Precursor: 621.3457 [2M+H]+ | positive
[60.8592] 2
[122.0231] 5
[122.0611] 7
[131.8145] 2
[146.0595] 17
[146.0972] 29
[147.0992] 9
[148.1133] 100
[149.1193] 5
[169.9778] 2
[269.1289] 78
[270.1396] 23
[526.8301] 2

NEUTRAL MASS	310.1681
FORMULA	C19H22N2O2
FRAGMENTS	269.1289 C16H17N2O2+; 148.1133 C10H14N+; 146.0972 C10H12N+; 146.0595 C9H8NO+; 122.0611 C7H8NO+; 122.0231 C6H4NO2+
RDBE	10
SMILES	Cc1cc2c(cc1C)N(C(=O)c1ncccc1OC(C)C)CC2
INSTRUMENT	Bruker timsTOF Pro 2
COLLISION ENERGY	60 eV
CCS	235.7
